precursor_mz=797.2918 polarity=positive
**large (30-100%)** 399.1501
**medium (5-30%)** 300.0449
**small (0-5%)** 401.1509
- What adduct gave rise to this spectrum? [2M+H]+
- Which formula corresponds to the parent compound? C20H22N4O3S
- Instrument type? Bruker timsTOF Pro 2
- Which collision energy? 20/40/60 eV combined
- CCS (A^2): 280.9
